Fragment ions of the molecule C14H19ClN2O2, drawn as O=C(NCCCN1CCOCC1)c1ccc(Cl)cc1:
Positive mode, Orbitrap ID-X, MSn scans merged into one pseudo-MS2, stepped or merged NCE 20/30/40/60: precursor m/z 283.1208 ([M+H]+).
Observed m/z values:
TALL (>30%):
138.9945 196.0523 75.0228
MEDIUM (5-30%):
129.0101 283.1208 139.0055 74.0150
SHORT (<5%):
110.9995
